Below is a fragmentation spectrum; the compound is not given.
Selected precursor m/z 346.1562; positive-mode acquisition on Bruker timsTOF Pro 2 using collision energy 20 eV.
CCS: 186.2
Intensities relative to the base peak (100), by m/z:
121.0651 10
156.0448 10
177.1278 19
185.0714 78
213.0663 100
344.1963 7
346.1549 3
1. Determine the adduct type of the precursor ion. [M+H]+
2. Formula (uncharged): C21H19N3O2
3. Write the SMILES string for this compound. O=C(NCC(=O)N1CCCc2ccccc21)c1cccc2cccnc12
